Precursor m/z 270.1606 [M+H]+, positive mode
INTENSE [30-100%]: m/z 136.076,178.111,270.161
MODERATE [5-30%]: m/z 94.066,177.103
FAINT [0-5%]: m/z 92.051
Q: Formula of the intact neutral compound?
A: C16H19N3O
Q: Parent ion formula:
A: C16H20N3O+
Q: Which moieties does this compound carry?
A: phenol, tertiary amine, aniline nitrogen, benzene ring, pyridine, piperazine
Q: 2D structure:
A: Oc1ccc(N2CCN(Cc3cccnc3)CC2)cc1
Q: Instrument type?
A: Bruker timsTOF Pro 2
Q: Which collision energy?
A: 20 eV
Q: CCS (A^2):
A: 169.7
